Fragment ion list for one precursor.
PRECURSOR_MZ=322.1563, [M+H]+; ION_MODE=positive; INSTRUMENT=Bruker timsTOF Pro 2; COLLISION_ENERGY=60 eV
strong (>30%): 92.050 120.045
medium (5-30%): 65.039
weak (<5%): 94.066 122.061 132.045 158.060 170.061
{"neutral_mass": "321.1477", "precursor_ion": "C19H20N3O2+", "fragments": "122.061 C7H8NO+, 120.045 C7H6NO+, 94.066 C6H8N+, 92.050 C6H6N+, 65.039 C5H5+", "formula": "C19H19N3O2", "rdbe": "12", "groups": "amide, benzene ring, pyridine, piperidine", "smiles": "Cc1ccc(C(=O)N2CCCCC2c2nc3ccccc3o2)cn1"}
